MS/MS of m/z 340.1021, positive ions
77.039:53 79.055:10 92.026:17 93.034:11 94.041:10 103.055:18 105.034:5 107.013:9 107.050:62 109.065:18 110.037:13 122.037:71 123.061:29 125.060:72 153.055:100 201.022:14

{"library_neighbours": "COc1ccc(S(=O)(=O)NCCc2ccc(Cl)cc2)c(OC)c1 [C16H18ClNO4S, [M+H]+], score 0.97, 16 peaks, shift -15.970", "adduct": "[M+H]+", "neutral_mass": "339.0941", "formula": "C16H18FNO4S", "fragments": "125.060 C7H9O2+; 123.061 C8H8F+; 107.050 C7H7O+; 103.055 C8H7+; 77.039 C6H5+", "diagnostic_ions": "77.039 = phenyl", "groups": "methoxy, sulfonamide, benzene ring, aryl fluoride", "smiles": "COc1ccc(S(=O)(=O)NCCc2ccc(F)cc2)c(OC)c1", "instrument": "Bruker timsTOF Pro 2", "collision_energy": "40 eV", "ccs": "171.4"}
